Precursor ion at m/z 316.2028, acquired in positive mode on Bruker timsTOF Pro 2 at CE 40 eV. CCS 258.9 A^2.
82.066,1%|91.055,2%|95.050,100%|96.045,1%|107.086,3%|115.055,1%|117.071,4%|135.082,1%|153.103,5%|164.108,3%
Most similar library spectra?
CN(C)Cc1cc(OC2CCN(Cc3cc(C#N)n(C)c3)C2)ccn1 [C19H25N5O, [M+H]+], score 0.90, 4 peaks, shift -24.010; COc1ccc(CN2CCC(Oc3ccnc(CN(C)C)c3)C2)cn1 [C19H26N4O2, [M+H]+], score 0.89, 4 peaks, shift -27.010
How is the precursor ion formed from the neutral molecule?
[M+H]+
Which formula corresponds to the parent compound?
C18H25N3O2
Formula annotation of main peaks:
164.108 C10H14NO+; 153.103 C8H13N2O+; 95.050 C6H7O+
Elucidated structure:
Cc1ccoc1CN1CCC(Oc2ccnc(CN(C)C)c2)C1
